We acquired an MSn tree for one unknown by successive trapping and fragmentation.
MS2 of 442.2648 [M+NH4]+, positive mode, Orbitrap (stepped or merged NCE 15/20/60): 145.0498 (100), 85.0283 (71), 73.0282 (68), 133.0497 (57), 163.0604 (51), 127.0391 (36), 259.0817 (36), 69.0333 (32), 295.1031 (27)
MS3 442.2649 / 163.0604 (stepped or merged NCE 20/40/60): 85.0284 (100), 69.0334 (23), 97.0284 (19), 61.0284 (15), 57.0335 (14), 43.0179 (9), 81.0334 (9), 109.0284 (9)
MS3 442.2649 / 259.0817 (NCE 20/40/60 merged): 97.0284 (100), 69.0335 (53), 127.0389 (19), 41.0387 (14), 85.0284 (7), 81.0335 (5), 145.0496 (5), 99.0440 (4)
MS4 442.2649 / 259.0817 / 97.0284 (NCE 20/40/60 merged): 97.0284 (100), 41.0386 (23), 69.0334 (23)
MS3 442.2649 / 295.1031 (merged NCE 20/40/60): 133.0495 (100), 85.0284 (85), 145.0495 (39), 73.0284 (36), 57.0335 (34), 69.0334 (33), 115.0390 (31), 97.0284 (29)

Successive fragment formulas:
C19H40NO10+, minus C13H29NO5 gives C6H11O5+
C19H40NO10+, minus C8H25NO3 gives C11H15O7+, minus C6H10O5 gives C5H5O2+
C19H40NO10+, minus C8H21NO gives C11H19O9+
- Neutral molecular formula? C19H36O10
- Write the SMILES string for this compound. CCCCCCCCOC1OC(COC2OCC(O)C(O)C2O)C(O)C(O)C1O
- What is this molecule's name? (2R,3R,4S,5S,6R)-2-octoxy-6-[[(2S,3R,4S,5R)-3,4,5-trihydroxyoxan-2-yl]oxymethyl]oxane-3,4,5-triol
